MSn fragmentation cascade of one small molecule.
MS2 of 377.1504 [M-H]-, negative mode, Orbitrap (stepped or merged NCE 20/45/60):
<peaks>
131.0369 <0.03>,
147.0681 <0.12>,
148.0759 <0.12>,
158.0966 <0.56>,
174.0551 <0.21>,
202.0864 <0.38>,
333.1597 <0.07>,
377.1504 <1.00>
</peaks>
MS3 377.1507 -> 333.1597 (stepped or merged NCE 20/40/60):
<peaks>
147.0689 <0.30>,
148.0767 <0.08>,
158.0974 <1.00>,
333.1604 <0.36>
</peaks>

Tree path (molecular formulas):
C22H21N2O4- -(CO2)-> C21H21N2O2-
Formula: C22H22N2O4
Smiles: CC(=O)Nc1ccc(CC(=O)N2CCCC3(C2)OC(=O)c2ccccc23)cc1
